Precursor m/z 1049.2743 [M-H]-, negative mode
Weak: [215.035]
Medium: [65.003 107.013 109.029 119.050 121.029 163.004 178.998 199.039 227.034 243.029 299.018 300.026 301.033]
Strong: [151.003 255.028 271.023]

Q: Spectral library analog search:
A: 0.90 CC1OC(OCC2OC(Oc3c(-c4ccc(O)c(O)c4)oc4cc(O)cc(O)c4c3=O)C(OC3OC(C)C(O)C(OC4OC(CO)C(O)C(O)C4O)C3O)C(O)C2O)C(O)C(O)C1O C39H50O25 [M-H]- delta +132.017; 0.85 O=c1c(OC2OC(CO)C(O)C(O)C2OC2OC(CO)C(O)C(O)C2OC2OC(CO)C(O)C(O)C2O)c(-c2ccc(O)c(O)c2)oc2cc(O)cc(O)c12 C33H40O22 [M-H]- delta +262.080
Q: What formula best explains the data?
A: C47H54O27
Q: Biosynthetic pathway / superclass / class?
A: Shikimates and Phenylpropanoids; Flavonoids; Flavonols
Q: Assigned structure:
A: CC1OC(OCC2OC(Oc3c(-c4ccc(O)c(O)c4)oc4cc(O)cc(O)c4c3=O)C(OC(=O)C=Cc3ccc(O)cc3)C(OC3OCC(O)C(O)C3O)C2O)C(O)C(OC2OC(CO)C(O)C(O)C2O)C1O
Q: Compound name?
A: Camelliquercetiside A
Q: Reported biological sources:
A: Camellia sinensis
Q: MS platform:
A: Orbitrap ID-X
Q: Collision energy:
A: NCE 60%
